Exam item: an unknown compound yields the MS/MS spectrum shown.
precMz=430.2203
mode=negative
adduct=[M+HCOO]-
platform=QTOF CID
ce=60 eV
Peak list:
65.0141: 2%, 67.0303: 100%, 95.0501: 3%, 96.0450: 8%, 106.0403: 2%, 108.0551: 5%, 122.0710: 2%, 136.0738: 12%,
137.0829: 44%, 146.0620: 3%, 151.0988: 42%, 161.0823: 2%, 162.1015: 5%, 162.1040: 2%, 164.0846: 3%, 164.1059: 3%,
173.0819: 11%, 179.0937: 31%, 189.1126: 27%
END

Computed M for [M+HCOO]-: 430.2203 - 44.9982 = 385.2221
46 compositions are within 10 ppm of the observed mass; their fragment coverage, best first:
C19H27N7O2 -1.4 ppm, 100%
C18H31N3O6 +2.1 ppm, 100%
C17H26F3N7 +5.0 ppm, 100%
Equal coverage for C19H27N7O2 and C18H31N3O6 in the MS/MS; the formula we report is C19H27N7O2 (-1.4 ppm, RDBE 10).
Product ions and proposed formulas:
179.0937 C8H11N4O-, loss of C12H17N3O3
151.0988 C7H11N4-, loss of C13H17N3O4
137.0829 C6H9N4-, loss of C14H19N3O4
96.0450 C5H6NO-, loss of C15H22N6O3
67.0303 C3H3N2-, loss of C17H25N5O4
Each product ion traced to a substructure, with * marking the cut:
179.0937 *C(O)CN(*)c1cc(N(C)C)ncn1
151.0988 *CN(*)c1cc(N(C)C)ncn1
137.0829 *N(*)c1cc(N(C)C)ncn1
96.0450 *NC(=O)C1CC(*)C1
Correct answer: CN(C)c1cc(N2CC(O)CC2CNC(=O)C2CC(n3cccn3)C2)ncn1 with formula C19H27N7O2
